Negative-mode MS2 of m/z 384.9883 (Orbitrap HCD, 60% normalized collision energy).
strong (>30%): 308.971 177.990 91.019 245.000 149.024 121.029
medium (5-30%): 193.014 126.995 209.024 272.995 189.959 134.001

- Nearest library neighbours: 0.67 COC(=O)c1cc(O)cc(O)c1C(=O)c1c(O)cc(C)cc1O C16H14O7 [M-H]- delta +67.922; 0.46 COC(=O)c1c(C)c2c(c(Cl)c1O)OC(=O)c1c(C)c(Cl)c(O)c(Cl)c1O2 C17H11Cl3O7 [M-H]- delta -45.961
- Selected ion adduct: [M-H]-
- Mass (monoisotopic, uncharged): 385.9960
- MolecularFormula: C16H12Cl2O7
- Compound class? Benzophenones
- Give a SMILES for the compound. COc1c(Cl)c(C)c(Cl)c(O)c1C(=O)c1c(O)cc(O)cc1C(=O)O
